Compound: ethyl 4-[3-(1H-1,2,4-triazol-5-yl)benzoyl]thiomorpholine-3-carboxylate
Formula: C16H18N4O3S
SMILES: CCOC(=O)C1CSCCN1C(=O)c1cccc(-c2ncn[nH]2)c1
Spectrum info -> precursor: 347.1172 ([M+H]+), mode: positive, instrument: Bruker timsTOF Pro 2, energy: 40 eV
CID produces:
172.051 [100] = C9H6N3O+;
144.056 [63] = C8H6N3+;
117.046 [5]
CCS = 181.2
